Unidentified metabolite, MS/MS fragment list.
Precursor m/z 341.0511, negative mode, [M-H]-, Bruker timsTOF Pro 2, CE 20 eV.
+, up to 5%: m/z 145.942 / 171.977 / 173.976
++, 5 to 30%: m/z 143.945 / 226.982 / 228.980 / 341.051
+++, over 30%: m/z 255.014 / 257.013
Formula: C14H19BrN2O3
Smiles: CCn1cc(Br)cc1C(=O)N(CC(C)C(=O)O)C1CC1
